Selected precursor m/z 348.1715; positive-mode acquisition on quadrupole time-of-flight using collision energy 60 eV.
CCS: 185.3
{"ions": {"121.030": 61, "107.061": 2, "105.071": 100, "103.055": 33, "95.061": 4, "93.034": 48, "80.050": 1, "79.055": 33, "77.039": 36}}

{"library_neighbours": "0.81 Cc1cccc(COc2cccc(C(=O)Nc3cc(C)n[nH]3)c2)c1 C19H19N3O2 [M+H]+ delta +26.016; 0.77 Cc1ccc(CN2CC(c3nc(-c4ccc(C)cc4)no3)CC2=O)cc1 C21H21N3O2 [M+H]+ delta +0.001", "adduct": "[M+H]+", "formula": "C21H21N3O2", "smiles": "C1CN(C(=O)c2cccc(O)c2)Cc2ncn(CCc3ccccc3)c21"}
